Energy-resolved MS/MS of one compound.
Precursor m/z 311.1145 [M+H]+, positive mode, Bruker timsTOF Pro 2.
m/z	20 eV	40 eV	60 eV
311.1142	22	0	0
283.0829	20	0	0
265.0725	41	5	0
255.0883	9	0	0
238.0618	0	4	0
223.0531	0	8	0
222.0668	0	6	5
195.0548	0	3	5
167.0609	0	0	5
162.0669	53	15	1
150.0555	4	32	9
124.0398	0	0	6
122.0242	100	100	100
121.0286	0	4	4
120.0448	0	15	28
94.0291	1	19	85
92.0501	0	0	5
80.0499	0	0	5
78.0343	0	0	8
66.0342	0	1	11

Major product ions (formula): 283.0829 C14H11N4O3+, 265.0725 C14H9N4O2+, 162.0669 C8H8N3O+, 150.0555 C8H8NO2+, 122.0242 C6H4NO2+, 120.0448 C7H6NO+, 94.0291 C5H4NO+, 66.0342 C4H4N+
Which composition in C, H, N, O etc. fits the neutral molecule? C16H14N4O3
What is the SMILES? CCOc1ncccc1C(=O)Nc1ccc(-c2nnco2)cc1
What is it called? 2-ethoxy-N-[4-(1,3,4-oxadiazol-2-yl)phenyl]pyridine-3-carboxamide
